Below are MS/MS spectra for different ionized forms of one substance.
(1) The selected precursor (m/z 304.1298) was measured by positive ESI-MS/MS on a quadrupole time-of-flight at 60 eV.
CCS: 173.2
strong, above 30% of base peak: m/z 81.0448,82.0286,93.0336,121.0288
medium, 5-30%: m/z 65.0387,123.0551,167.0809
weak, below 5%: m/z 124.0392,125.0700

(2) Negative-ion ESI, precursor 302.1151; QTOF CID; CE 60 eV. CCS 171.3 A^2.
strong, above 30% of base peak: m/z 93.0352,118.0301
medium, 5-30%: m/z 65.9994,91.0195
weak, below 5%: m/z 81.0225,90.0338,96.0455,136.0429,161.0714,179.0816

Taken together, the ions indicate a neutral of 303.1225 from 304.1298 as [M+H]+; 303.1224 from 302.1151 as [M-H]-.
FORMULA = C15H17N3O4
FRAGMENTS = from the [M-H]- precursor, 118.0301 C7H4NO-; 96.0455 C5H6NO-; 93.0352 C6H5O-; 91.0195 C6H3O-; 65.9994 C3NO-
SMILES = Cc1noc(C)c1C(=O)NCCNC(=O)c1ccccc1O
